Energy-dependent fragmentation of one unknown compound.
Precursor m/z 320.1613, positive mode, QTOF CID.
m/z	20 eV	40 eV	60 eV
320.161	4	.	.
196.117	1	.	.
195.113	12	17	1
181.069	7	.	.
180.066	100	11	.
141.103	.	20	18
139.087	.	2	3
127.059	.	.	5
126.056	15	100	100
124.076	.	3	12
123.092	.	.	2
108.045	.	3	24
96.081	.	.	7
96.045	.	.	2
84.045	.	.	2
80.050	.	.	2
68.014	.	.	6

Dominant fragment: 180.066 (C9H10NO3+) at low energy, 126.056 (C6H8NO2+) at high energy.
- How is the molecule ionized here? [M+H]+
- Which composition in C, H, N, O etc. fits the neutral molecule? C16H21N3O4
- Candidate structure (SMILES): Cc1cc(O)cc(=O)n1CCC(=O)N1CCCC2C(=O)NCC21
